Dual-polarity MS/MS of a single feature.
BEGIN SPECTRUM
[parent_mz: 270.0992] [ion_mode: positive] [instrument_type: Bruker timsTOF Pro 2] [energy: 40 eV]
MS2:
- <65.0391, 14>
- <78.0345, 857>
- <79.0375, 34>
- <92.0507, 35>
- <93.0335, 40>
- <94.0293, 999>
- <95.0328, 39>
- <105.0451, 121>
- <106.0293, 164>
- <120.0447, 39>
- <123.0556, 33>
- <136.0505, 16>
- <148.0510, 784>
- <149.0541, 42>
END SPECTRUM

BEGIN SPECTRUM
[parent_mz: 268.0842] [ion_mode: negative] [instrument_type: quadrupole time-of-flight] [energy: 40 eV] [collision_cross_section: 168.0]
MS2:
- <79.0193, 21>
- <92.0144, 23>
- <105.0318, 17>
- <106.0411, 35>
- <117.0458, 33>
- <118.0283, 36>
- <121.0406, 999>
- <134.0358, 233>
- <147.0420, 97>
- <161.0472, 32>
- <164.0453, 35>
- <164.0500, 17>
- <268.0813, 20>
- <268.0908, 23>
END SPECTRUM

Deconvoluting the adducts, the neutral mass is 269.0919 from 270.0992 as [M+H]+, 269.0915 from 268.0842 as [M-H]-.
- Identify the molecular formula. C13H11N5O2
- Major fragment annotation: from the [M+H]+ precursor, 148.0510 C7H6N3O+; 120.0447 C7H6NO+; 106.0293 C6H4NO+; 105.0451 C6H5N2+; 78.0345 C5H4N+
- Elucidated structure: O=C(NCc1nc(-c2ccco2)n[nH]1)c1ccccn1
